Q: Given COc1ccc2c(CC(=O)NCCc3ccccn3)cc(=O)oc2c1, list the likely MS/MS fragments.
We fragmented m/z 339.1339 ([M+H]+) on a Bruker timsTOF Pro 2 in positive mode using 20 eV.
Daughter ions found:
{"peakList": [[106.0657, 16], [123.0922, 61], [149.0716, 6], [217.0502, 100], [339.1344, 55]]}
Ion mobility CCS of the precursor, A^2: 181.4
